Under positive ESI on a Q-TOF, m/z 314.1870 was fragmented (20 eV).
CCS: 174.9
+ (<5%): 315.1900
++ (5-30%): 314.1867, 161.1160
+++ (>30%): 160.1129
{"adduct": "[M+H]+", "neutral_mass": "313.1790", "candidate_formulas": "C9H25FN7O2P (+1.9 ppm), C18H23N3O2 (+2.2 ppm), C11H28FN5S2 (+8.6 ppm); 25 CHNOPSFCl formulas within 10 ppm", "formula": "C18H23N3O2", "fragments": "160.1129 C11H14N+", "groups": "amide, aniline nitrogen, benzene ring, piperidine", "smiles": "C1CC(N(C)C(=O)c2nc(C)oc2C)CCN1c1ccccc1"}
